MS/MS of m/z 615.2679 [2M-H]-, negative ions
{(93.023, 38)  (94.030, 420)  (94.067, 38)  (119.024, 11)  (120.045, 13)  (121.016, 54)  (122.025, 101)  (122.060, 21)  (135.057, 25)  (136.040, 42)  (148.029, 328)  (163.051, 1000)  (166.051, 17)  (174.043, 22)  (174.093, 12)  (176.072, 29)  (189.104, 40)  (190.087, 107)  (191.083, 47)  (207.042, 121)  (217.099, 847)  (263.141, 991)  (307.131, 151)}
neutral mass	308.1372
formula	C15H20N2O5
precursor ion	C30H39N4O10-
fragments	307.131 C15H19N2O5-, 263.141 C14H19N2O3-, 217.099 C12H13N2O2-, 207.042 C9H7N2O4-, 190.087 C11H12NO2-, 163.051 C8H7N2O2-, 148.029 C7H4N2O2-, 94.030 C5H4NO-
groups	carboxylic acid; amide; pyridine
smiles	CCOC1CC(NC(=O)c2cc[nH]c(=O)c2)(C(=O)O)C1(C)C
instrument	Bruker timsTOF Pro 2
collision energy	60 eV
ccs	245.8
